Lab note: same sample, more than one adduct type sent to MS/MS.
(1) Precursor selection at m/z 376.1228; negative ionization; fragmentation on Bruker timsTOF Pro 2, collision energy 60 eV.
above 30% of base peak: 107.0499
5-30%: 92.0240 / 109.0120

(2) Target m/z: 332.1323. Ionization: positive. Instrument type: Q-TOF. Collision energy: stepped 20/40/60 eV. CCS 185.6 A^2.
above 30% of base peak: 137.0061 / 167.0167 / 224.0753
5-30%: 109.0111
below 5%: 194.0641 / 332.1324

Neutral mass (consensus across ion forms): 331.1246 from 376.1228 as [M+HCOO]-; 331.1250 from 332.1323 as [M+H]+
Formula: C18H21NO3S
Fragments: from the [M+HCOO]- precursor, 109.0120 C6H5S-; 107.0499 C7H7O-
Smiles: Cc1cccc(OC(C)CNC(=O)c2cc3c(s2)CCOC3)c1
Name: N-[2-(3-methylphenoxy)propyl]-4H,6H,7H-thieno[3,2-c]pyran-2-carboxamide
